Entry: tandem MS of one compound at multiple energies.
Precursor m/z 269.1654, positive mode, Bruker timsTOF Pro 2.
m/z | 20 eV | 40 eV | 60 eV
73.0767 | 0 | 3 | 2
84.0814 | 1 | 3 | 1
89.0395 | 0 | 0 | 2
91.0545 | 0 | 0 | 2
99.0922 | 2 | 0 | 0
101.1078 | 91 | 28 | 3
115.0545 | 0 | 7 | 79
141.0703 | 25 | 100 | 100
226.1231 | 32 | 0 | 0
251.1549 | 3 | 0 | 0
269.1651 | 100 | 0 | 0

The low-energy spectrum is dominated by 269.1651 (C17H21N2O+), the high-energy spectrum by 141.0703 (C11H9+).
Q: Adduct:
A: [M+H]+
Q: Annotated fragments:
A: 226.1231 C15H16NO+; 141.0703 C11H9+; 101.1078 C5H13N2+
Q: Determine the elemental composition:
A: C17H20N2O
Q: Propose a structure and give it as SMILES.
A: O=C(Cc1cccc2ccccc12)N1CCCNCC1
Q: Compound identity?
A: 1-(1,4-diazepan-1-yl)-2-(naphthalen-1-yl)ethan-1-one
